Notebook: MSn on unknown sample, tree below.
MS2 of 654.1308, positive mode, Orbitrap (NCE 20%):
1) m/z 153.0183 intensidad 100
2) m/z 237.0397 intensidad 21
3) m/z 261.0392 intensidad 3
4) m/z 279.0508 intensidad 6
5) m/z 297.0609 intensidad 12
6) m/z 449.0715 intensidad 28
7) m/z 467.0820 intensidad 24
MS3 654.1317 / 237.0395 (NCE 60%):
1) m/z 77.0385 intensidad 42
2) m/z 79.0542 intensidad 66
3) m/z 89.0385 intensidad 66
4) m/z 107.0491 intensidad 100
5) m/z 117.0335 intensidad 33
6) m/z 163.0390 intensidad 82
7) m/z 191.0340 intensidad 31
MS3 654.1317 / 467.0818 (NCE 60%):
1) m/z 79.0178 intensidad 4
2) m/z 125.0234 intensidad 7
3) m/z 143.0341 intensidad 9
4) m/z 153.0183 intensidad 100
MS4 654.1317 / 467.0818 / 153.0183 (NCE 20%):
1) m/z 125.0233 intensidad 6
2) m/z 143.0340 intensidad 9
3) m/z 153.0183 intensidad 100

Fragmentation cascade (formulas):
C27H28NO18+, minus C16H19NO12 gives C11H9O6+
C27H28NO18+, minus C7H9NO5 gives C20H19O13+, minus C13H14O9 gives C7H5O4+
- Which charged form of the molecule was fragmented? [M+NH4]+
- Determine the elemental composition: C27H24O18
- What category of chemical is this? Phenylpropanoids and polyketides / Tannins
- Name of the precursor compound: 1,2,6-Trigalloylglucose
- SMILES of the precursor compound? O=C(OCC1OC(OC(=O)c2cc(O)c(O)c(O)c2)C(OC(=O)c2cc(O)c(O)c(O)c2)C(O)C1O)c1cc(O)c(O)c(O)c1
